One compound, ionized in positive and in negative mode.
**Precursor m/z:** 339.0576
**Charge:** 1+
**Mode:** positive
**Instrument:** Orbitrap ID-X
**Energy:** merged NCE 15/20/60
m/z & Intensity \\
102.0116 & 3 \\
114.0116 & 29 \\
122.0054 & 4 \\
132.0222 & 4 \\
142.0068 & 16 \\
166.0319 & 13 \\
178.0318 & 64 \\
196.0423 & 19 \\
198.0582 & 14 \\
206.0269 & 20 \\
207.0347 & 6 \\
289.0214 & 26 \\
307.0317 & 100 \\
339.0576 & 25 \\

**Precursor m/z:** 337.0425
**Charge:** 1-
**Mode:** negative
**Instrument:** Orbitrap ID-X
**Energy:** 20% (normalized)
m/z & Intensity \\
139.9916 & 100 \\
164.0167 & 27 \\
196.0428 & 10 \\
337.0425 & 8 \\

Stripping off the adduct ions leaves 338.0503 from 339.0576 as [M+H]+; 338.0498 from 337.0425 as [M-H]-.
Give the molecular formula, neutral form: C13H14N4O3S2. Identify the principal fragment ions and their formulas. from the [M+H]+ precursor, 307.0317 C12H11N4O2S2+, 289.0214 C12H9N4OS2+, 206.0269 C10H8NO2S+, 178.0318 C9H8NOS+, 114.0116 C3H4N3S+. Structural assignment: COC(=O)c1c(NC(=O)CSc2ncn[nH]2)sc2c1CCC2. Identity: methyl 2-{[(1H-1,2,4-triazol-3-ylsulfanyl)acetyl]amino}-5,6-dihydro-4H-cyclopenta[b]thiophene-3-carboxylate.
